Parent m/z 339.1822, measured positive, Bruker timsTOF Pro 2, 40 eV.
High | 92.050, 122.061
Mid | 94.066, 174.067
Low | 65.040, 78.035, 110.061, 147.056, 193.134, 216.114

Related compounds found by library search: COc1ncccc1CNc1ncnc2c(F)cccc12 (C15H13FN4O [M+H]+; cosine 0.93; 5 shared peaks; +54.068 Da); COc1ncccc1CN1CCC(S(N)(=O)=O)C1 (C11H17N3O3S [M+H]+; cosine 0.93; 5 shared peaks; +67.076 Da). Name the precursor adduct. [M+H]+. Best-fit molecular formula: C19H22N4O2. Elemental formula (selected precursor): C19H23N4O2+. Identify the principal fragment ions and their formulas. 122.061 C7H8NO+, 94.066 C6H8N+, 92.050 C6H6N+. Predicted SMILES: COc1ncccc1CN(Cc1nc2ccccc2c(=O)[nH]1)C(C)C.
